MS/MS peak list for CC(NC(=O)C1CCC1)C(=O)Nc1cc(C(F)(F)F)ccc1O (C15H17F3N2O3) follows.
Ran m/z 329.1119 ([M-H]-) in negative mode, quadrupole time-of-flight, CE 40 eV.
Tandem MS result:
116.014 4
136.020 3
146.005 3
156.027 100
166.011 7
176.033 97
186.018 16
Collision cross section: 176.2
